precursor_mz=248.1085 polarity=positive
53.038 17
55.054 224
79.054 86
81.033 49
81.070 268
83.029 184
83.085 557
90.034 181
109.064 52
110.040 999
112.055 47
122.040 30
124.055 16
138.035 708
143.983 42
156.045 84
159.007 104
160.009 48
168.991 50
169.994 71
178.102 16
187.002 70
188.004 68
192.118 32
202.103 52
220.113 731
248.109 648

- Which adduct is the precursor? [M+H-H2O]+
- Candidate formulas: C14H16FNO3 (+1.4 ppm), C11H21Cl2N3 (+2.0 ppm), C11H17F2NO4 (-2.9 ppm); 8 CHNOPSFCl formulas within 5 ppm
- What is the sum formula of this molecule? C14H16FNO3
- What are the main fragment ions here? 220.113 C13H15FNO+, 138.035 C7H5FNO+, 110.040 C6H5FN+, 83.085 C6H11+, 81.070 C6H9+
- Neutral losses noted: CO (carbon monoxide) to 220.113
- Structural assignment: O=C(O)C1CCCCC1C(=O)Nc1ccccc1F
- Name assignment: 2-[(2-fluorophenyl)carbamoyl]cyclohexane-1-carboxylic acid
- MS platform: Orbitrap ID-X
- Energy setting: NCE 20/30/60 merged
